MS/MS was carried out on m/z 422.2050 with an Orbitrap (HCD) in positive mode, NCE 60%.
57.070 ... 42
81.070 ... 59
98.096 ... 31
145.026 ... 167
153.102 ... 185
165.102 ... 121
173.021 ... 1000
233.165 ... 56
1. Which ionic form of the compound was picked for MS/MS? [M+H]+
2. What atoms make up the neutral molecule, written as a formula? C22H26F3N3O2
3. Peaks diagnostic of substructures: 57.070 = butyl cation
4. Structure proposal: C1(Cn2nc(C(C)(C)C)ccc2=O)CCN(C(=O)c2ccccc2C(F)(F)F)CC1
